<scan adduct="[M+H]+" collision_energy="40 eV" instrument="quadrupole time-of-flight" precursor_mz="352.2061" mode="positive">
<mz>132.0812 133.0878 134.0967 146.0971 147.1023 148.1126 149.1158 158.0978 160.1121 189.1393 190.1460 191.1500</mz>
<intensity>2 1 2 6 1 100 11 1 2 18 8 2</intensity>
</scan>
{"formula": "C18H29N3O2S", "name": "1-(2,4-dimethylphenyl)-4-[(4-methylpiperidin-1-yl)sulfonyl]piperazine", "smiles": "C1CN(S(=O)(=O)N2CCC(C)CC2)CCN1c1ccc(C)cc1C"}
